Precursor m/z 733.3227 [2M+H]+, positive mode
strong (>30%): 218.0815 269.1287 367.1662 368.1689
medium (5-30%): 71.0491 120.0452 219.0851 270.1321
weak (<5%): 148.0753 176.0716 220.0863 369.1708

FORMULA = C21H22N2O4
FRAGMENTS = 367.1662 C21H23N2O4+; 269.1287 C16H17N2O2+; 218.0815 C12H12NO3+
SMILES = c1cc2c(cc1O)CN(C(=O)c1cccc(NC(=O)C3CCCO3)c1)CC2
INSTRUMENT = Bruker timsTOF Pro 2
COLLISION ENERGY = 60 eV
CCS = 262.1
